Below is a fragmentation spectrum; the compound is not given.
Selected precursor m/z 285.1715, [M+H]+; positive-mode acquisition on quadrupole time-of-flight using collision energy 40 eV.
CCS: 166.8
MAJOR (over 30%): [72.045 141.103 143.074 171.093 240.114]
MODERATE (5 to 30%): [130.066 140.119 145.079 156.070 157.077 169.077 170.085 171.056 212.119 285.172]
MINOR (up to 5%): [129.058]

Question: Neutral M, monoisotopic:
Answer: 284.1637
Question: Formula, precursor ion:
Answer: C16H21N4O+
Question: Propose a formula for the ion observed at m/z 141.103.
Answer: C7H13N2O+
Question: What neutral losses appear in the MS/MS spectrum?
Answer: C2H7N (dimethylamine or ethylamine) to 240.114
Question: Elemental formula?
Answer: C16H20N4O
Question: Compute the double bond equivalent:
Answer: 9
Question: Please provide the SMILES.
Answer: c1(N2CCN(C(=O)N(C)C)CC2)ccnc2ccccc12
